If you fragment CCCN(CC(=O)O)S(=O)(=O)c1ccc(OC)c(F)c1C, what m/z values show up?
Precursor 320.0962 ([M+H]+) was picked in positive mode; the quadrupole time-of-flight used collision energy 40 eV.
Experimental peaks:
72.0803:12 [C4H10N+]
77.0388:5 [C6H5+]
83.0289:6
91.0535:10 [C7H7+]
109.0451:34 [C7H6F+]
124.0332:8
139.0556:100 [C8H8FO+]
155.0520:19
